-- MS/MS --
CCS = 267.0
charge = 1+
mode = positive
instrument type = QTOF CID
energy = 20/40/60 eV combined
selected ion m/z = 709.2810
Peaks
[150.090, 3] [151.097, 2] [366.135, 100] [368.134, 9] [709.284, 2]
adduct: [2M+Na]+
formula: C16H25NO5S
fragments: 366.135 C16H25NNaO5S+; 150.090 C7H13NNaO+
smiles: CCN(CC)C(=O)C(C)S(=O)(=O)c1cc(OC)c(OC)cc1C
